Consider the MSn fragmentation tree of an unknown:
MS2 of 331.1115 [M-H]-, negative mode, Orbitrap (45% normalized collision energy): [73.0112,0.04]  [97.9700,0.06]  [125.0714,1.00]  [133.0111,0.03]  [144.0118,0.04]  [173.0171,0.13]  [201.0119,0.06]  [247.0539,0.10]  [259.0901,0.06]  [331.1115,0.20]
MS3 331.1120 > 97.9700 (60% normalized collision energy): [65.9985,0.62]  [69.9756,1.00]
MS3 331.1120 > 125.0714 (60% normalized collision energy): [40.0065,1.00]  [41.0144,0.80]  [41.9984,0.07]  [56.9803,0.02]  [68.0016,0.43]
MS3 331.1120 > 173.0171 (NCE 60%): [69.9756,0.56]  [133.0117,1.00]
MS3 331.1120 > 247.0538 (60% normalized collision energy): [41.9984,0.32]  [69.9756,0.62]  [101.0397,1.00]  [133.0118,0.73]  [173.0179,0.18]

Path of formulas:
C17H19N2O3S- -(C8H14O3)-> C9H5N2S-
C17H19N2O3S- -(C5H8O)-> C12H11N2O2S-
Best-fit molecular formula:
C17H20N2O3S
In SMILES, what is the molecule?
CCCCC(=O)Nc1nc(-c2ccccc2)c(C(=O)OCC)s1
